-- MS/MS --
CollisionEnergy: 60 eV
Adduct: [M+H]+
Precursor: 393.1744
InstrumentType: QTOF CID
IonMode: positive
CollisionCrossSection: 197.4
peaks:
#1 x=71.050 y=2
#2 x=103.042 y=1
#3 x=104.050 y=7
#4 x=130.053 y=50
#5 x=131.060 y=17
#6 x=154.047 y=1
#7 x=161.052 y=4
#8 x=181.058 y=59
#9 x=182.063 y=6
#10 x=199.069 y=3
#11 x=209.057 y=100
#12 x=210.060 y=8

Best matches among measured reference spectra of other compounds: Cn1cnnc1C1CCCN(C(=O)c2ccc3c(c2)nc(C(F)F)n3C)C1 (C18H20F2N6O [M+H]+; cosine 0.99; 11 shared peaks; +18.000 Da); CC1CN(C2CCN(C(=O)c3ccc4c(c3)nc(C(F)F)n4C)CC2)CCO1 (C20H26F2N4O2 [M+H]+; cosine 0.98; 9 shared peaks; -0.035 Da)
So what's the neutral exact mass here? 392.1660
Which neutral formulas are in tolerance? C18H30Cl2F4 (+2.7 ppm), C19H22F2N4O3 (+2.9 ppm), C11H27ClF2N8OS (-3.5 ppm), C27H21FN2 (-4.5 ppm), C17H21F5N4O (+9.1 ppm); 115 CHNOPSFCl formulas within 10 ppm
What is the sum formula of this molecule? C19H22F2N4O3
Determine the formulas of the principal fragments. 181.058 C9H7F2N2+, 161.052 C9H6FN2+, 130.053 C8H6N2+
Proposed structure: Cn1c(C(F)F)nc2cc(C(=O)N3CCN(C(=O)C4CCCO4)CC3)ccc21
